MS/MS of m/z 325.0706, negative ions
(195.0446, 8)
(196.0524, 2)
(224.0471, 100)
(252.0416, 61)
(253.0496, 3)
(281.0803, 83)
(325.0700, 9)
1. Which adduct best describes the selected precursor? [M-H]-
2. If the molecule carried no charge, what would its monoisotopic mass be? 326.0790
3. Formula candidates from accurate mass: C11H11FN6O5 (+1.2 ppm), C16H16F2O3S (-2.9 ppm), C12H19ClO8 (+3.2 ppm), C14H16ClFN4S (+3.2 ppm), C18H14O6 (-3.6 ppm); 42 CHNOPSFCl formulas within 5 ppm
4. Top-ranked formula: C18H14O6
5. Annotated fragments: 281.0803 C17H13O4-, 253.0496 C15H9O4-, 252.0416 C15H8O4-, 224.0471 C14H8O3-, 195.0446 C13H7O2-
6. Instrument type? Orbitrap ID-X, MSn scans merged into one pseudo-MS2
7. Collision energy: merged NCE 20/30/40/60
